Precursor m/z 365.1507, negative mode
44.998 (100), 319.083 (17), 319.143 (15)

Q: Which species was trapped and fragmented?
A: [M+HCOO]-
Q: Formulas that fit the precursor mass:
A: C20H20N2O2 (+0.1 ppm), C13H20N8S (-2.1 ppm), C17H21FN2O3 (-3.5 ppm), C8H23F2N6O3P (-3.9 ppm); 18 CHNOPSFCl formulas within 5 ppm
Q: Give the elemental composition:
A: C20H20N2O2
Q: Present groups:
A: amide, benzene ring
Q: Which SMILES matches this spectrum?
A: Cc1ccccc1CNC(=O)CCc1conc1-c1ccccc1
Q: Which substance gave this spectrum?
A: N-[(2-METHYLPHENYL)METHYL]-3-(3-PHENYL-1,2-OXAZOL-4-YL)PROPANAMIDE
Q: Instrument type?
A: Orbitrap ID-X
Q: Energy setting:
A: NCE 15
